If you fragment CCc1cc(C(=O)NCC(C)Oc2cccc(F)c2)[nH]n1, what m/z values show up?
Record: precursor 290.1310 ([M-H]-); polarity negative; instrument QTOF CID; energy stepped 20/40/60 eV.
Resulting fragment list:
# Product m/z,height,annotation
91.019,8,C6H3O-
111.025,100,C6H4FO-
178.098,7,C9H12N3O-
